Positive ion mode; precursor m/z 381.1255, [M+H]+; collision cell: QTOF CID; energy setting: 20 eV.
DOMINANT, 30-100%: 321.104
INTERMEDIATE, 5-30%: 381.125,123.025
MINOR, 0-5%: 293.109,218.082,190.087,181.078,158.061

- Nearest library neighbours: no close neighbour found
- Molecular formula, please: C21H17FN2O4
- What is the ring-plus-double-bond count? 14
- Proposed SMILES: COC(=O)C1CCN(C(=O)c2cc(-c3ccc(F)cc3)on2)c2ccccc21
